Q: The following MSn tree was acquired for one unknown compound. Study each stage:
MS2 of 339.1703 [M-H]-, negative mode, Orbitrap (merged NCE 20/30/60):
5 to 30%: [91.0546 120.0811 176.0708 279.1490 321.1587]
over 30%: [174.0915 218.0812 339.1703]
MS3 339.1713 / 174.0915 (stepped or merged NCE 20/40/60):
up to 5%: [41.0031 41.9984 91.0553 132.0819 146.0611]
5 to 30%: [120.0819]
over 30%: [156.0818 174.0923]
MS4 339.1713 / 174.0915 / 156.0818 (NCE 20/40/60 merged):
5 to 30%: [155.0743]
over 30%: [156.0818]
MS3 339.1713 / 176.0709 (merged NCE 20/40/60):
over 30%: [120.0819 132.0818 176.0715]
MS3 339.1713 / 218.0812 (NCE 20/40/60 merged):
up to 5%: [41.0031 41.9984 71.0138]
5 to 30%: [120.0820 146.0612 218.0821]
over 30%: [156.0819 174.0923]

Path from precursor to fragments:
C20H23N2O3-, minus C9H11NO2 gives C11H12NO-, minus H2O gives C11H10N-
C20H23N2O3-, minus C10H13NO gives C10H10NO2-
C20H23N2O3-, minus C8H11N gives C12H12NO3-
FORMULA	C20H24N2O3
SMILES	Cc1ccc(C)c(NC(=O)CC(NCCc2ccccc2)C(=O)O)c1
